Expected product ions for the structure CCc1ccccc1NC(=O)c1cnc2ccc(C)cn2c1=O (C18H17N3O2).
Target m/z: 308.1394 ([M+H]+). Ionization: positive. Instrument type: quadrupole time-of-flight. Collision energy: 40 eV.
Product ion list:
92.0501  100;
109.0771  4;
119.0612  68;
130.0661  4;
148.0768  18;
161.0716  33;
172.0761  28;
174.0569  11;
175.0618  7;
187.0509  36;
190.0869  61;
199.0853  6;
200.0718  5
